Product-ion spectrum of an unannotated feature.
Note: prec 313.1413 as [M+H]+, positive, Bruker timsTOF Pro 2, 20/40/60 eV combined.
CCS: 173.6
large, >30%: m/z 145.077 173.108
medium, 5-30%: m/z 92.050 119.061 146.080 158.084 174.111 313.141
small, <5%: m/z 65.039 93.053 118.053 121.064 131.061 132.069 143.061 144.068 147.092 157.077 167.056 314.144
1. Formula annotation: C15H16N6O2
2. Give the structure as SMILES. CCn1c(C(C)Nc2ncc([N+](=O)[O-])cn2)nc2ccccc21
